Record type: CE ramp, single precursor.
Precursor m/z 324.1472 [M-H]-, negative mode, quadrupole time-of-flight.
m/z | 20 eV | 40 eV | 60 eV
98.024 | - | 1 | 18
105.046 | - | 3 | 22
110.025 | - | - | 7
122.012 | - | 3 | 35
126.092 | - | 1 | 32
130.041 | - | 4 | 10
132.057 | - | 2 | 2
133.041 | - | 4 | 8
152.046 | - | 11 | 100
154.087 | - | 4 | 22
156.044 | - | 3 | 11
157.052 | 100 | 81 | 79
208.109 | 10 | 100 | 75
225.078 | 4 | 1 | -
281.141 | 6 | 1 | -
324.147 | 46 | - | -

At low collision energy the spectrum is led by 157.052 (C8H5N4-); at high energy, 152.046 (C6H6N3O2-) takes over.
Question: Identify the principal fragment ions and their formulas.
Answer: 208.109 C10H14N3O2-, 157.052 C8H5N4-, 152.046 C6H6N3O2-, 126.092 C7H12NO-
Question: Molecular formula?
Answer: C17H19N5O2
Question: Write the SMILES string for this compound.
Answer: CC(C)(C)N1CC(c2nc(-c3nccc4[nH]ccc34)no2)CC1=O
